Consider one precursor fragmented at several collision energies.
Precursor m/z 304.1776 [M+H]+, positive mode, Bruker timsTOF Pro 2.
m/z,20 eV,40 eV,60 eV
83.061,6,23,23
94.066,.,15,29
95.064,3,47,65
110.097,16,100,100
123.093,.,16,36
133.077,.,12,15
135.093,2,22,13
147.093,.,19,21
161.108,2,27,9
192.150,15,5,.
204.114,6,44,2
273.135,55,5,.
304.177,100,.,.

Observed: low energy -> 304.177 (C15H22N5O2+) base peak; high energy -> 110.097 (C7H12N+) base peak.
Question: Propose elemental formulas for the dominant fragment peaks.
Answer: 273.135 C14H17N4O2+; 204.114 C11H14N3O+; 192.150 C11H18N3+; 161.108 C10H13N2+; 147.093 C9H11N2+; 135.093 C8H11N2+; 133.077 C8H9N2+; 123.093 C7H11N2+
Question: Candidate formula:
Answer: C15H21N5O2
Question: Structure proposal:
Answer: CN1CCCC(CNC(=O)c2ccon2)C1c1cncn1C
